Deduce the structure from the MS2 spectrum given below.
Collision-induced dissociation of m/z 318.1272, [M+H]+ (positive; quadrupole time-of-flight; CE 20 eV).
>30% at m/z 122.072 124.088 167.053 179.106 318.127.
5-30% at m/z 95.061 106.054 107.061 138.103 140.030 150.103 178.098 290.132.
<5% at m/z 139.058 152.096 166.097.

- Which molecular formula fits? C16H19N3O2S
- Write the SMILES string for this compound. CSc1ccc(OC(C)C(=O)N2CCc3[nH]ncc3C2)cc1
